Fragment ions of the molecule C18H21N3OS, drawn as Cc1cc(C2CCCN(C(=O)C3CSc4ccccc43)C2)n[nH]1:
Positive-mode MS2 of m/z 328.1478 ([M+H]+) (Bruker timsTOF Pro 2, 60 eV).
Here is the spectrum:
70.065; 80 = C4H8N+,
91.055; 999 = C7H7+,
95.061; 230 = C5H7N2+,
97.077; 158 = C5H9N2+,
134.019; 29 = C8H6S+,
135.027; 948 = C8H7S+,
137.023; 53,
137.108; 94 = C8H13N2+,
149.108; 54 = C9H13N2+,
164.119; 31 = C9H14N3+,
166.135; 35 = C9H16N3+
Ion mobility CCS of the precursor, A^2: 175.1
